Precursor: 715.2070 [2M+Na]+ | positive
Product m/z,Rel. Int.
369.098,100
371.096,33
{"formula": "C18H19ClN2O3", "instrument": "Bruker timsTOF Pro 2", "collision_energy": "stepped 20/40/60 eV", "ccs": "264.8"}
